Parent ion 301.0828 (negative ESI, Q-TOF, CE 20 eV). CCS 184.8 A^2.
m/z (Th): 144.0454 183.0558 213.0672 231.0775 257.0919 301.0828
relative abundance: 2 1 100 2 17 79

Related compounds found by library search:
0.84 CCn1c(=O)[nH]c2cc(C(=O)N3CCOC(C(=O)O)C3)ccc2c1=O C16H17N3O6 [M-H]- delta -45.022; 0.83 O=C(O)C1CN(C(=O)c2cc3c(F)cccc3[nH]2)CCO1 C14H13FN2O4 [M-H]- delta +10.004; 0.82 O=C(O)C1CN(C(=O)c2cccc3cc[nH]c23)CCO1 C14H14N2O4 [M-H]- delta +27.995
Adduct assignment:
[M-H]-
Suggest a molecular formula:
C15H14N2O5
What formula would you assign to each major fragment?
257.0919 C14H13N2O3-; 213.0672 C12H9N2O2-
What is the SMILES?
O=C(O)C1CN(C(=O)c2cc(O)nc3ccccc23)CCO1
